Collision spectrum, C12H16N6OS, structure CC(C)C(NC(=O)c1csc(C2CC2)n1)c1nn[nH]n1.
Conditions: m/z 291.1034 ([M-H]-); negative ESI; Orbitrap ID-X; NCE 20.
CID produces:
+++ (> 30 %)	291.1028
++ (5–30 %)	42.0093 / 167.0278
